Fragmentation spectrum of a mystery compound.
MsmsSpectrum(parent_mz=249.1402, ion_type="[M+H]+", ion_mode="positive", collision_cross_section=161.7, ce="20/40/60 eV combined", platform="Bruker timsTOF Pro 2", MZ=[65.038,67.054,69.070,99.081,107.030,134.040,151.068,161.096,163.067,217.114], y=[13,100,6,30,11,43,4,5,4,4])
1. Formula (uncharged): C14H17FN2O
2. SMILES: COCC(NCc1ccc(F)c(C#N)c1)C1CC1
3. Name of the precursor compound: 5-{[(1-cyclopropyl-2-methoxyethyl)amino]methyl}-2-fluorobenzonitrile
